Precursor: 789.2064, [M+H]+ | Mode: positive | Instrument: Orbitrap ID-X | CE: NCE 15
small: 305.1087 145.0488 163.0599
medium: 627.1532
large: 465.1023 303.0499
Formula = C33H40O22
Fragments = 627.1532 C27H31O17+; 465.1023 C21H21O12+; 303.0499 C15H11O7+; 145.0488 C6H9O4+
Class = Phenylpropanoids and polyketides / Flavonoids
Np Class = Shikimates and Phenylpropanoids / Flavonoids
Smiles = O=c1c(OC2OC(CO)C(O)C(O)C2O)c(-c2ccc(O)c(O)c2)oc2cc(OC3OC(COC4OC(CO)C(O)C(O)C4O)C(O)C(O)C3O)cc(O)c12
Name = Quercetin 3-O-beta-D-glucose-7-O-beta-D-gentiobioside
Reported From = Gleditsia triacanthos
